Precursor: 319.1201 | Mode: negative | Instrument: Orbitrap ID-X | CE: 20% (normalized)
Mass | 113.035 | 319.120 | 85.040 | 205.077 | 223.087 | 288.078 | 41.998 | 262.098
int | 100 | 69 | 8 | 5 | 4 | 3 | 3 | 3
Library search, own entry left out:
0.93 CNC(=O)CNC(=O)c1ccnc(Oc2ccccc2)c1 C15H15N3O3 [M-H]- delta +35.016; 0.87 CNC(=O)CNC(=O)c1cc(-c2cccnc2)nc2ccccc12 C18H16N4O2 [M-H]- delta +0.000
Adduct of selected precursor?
[M-H]-
Which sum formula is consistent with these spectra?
C18H16N4O2
Precursor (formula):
C18H15N4O2-
Determine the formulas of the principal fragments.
205.077 C14H9N2-, 113.035 C4H5N2O2-, 85.040 C3H5N2O-
Which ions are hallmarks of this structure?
41.998 = cyanate
Which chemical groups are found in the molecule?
amide, benzene ring, pyridine
Enter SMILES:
CNC(=O)CNC(=O)c1cc(-c2ccccn2)nc2ccccc12
